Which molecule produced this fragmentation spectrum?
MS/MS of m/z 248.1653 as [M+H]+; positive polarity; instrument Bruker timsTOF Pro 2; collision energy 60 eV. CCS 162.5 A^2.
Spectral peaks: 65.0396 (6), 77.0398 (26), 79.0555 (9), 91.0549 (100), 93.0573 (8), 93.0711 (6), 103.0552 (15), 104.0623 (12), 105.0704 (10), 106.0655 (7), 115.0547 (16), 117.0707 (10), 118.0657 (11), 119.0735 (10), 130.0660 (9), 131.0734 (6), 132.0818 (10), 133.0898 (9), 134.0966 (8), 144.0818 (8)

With [M+H]+ as the ion type, we get M = 248.1653 - 1.0073 = 247.1580.
Mass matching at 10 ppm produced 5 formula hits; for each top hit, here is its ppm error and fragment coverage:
C12H22FNO3 -1.4 ppm, 16%
C15H21NO2 +3.2 ppm, 100%
C8H18FN7O +9.5 ppm, 52%
We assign C15H21NO2, which fits the MS/MS peaks best (+3.2 ppm; RDBE = 6).
Subformula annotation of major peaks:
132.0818 C9H10N+, loss of C6H12O2
119.0735 C8H9N+, loss of C7H13O2
118.0657 C8H8N+, loss of C7H14O2
115.0547 C9H7+, loss of C6H15NO2
105.0704 C8H9+, loss of C7H13NO2
104.0623 C8H8+, loss of C7H14NO2
103.0552 C8H7+, loss of C7H15NO2
91.0549 C7H7+, loss of C8H15NO2; benzyl/tropylium
77.0398 C6H5+, loss of C9H17NO2; phenyl
Fragments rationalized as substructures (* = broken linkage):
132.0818 *Nc1ccc(C)c(CC)c1
91.0549 *c1ccc(C)c(*)c1
Match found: C15H21NO2 / CCc1cc(NC(=O)C2(C)CCOC2)ccc1C
Exact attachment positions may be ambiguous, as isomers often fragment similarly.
